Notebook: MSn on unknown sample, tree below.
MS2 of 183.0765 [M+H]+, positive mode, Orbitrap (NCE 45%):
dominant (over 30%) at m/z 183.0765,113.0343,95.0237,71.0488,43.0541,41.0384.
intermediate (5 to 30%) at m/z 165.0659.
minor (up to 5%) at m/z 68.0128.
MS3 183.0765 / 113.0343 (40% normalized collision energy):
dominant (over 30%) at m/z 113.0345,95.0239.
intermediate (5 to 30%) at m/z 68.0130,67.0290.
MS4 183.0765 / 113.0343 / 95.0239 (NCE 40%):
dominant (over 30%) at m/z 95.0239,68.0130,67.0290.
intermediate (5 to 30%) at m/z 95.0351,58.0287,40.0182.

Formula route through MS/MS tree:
C8H11N2O3+, minus C4H6O gives C4H5N2O2+, minus H2O gives C4H3N2O+
Best-fit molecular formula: C8H10N2O3. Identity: 1-(Oxolan-3-yl)-1H-imidazole-4-carboxylic acid. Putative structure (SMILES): n1cn(C2CCOC2)cc1C(=O)O.
